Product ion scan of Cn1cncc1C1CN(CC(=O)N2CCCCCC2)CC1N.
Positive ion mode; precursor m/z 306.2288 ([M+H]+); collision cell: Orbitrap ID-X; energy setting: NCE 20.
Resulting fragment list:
100.1118 (3%)(C6H14N+) 109.0758 (20%)(C6H9N2+) 121.0758 (4%)(C7H9N2+) 150.1023 (18%)(C8H12N3+) 162.1024 (8%)(C9H12N3+) 181.1336 (3%)(C10H17N2O+) 198.1598 (27%)(C10H20N3O+) 207.0795 (6%) 207.1491 (2%)(C12H19N2O+) 289.2021 (4%)(C16H25N4O+) 306.2283 (100%)(C16H28N5O+)
